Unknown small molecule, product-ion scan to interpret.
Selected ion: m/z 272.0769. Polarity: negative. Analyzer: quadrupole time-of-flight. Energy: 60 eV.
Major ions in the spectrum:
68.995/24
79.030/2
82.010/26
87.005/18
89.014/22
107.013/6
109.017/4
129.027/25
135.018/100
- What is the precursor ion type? [M-H]-
- Major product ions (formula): 135.018 C4H2F3N2-, 129.027 C5H3F2N2-, 89.014 C5HN2-, 68.995 CF3-
- Loss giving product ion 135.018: C6H7N3O
- Best-fit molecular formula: C10H10F3N5O
- Structure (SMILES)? Cn1cc(NC(=O)Cn2ccc(C(F)(F)F)n2)cn1
